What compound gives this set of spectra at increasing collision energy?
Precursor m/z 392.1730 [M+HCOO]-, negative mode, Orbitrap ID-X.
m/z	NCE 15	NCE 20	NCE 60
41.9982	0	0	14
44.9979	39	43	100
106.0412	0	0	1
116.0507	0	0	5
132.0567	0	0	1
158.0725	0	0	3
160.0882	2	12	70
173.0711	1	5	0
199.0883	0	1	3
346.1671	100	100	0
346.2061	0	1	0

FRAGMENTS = 346.1671 C20H20N5O-; 160.0882 C9H10N3-; 41.9982 CNO-
FORMULA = C20H21N5O
SMILES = Cc1cc2ncc(CCCNC(=O)Cn3ccc4ccccc43)cn2n1
